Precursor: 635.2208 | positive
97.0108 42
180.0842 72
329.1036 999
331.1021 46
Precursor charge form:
[2M+Na]+
Formula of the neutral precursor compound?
C14H18N4O2S
Major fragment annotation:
180.0842 C10H14NS+, 97.0108 C5H5S+
Can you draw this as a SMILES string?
COC(=O)c1cn(C2CCN(Cc3cccs3)CC2)nn1
Instrument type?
Bruker timsTOF Pro 2
Energy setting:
20/40/60 eV combined
